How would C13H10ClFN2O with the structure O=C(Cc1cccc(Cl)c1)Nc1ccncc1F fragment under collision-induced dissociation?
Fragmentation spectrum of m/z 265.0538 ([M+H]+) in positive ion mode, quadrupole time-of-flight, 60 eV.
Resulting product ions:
113.052   100 C5H6FN2+, 125.016   26, 96.025   17 C5H3FN+, 89.039   8 C7H5+, 99.000   6, 86.040   6, 93.045   5 C5H5N2+, 90.047   4 C7H6+
